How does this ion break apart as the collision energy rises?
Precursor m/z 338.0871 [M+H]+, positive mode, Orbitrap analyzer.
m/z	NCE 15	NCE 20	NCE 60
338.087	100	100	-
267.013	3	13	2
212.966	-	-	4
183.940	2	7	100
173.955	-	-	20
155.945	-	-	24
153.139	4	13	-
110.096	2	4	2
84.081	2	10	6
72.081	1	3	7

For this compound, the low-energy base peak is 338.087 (C15H21BrN3O+) and the high-energy base peak is 183.940 (C6H3BrNO+).
fragments: 267.013 C11H12BrN2O+; 183.940 C6H3BrNO+; 155.945 C5H3BrN+; 153.139 C9H17N2+
formula: C15H20BrN3O
class: Pyridines and derivatives / Pyridinecarboxylic acids and derivatives
smiles: O=C(c1cncc(Br)c1)N1CCC(N2CCCC2)CC1
